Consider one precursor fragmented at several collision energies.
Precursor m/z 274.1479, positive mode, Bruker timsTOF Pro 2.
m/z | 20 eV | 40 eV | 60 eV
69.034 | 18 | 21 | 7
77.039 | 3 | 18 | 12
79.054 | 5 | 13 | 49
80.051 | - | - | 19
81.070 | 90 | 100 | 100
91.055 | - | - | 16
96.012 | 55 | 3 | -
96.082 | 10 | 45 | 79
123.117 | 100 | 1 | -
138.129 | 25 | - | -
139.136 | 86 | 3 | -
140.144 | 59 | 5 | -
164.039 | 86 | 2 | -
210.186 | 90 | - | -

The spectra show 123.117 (C9H15+) as the strongest signal at low energy, with 81.070 (C6H9+) taking its place at high energy.
{"adduct": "[M+H]+", "fragments": "164.039 C5H10NO3S+, 140.144 C9H18N+, 139.136 C9H17N+, 138.129 C9H16N+, 123.117 C9H15+, 96.082 C6H10N+, 96.012 CH6NO2S+, 91.055 C7H7+", "formula": "C13H23NO3S", "smiles": "O=S(=O)(NC1CC1C1CCCCC1)C1CCOC1"}
